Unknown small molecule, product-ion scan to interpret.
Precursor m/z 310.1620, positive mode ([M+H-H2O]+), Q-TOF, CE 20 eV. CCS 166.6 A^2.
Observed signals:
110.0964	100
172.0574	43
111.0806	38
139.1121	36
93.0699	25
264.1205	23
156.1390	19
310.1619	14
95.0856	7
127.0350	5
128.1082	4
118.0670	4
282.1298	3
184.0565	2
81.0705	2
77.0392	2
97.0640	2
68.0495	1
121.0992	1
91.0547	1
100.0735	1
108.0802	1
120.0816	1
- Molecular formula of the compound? C17H23F2NO3
- Which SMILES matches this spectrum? CC1(C)C(OCC)CC1(O)CNC(=O)Cc1c(F)cccc1F
